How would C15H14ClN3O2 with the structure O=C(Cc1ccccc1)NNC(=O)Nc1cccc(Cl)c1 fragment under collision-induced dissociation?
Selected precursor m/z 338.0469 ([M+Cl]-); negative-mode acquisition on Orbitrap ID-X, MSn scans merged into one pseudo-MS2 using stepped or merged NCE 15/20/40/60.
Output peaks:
41.998: 6% CNO-; 44.998: 4%; 57.009: 8% CHN2O-; 91.055: 11% C7H7-; 149.072: 100% C8H9N2O-; 175.051: 15% C9H7N2O2-; 292.030: 4%; 302.070: 28% C15H13ClN3O2-
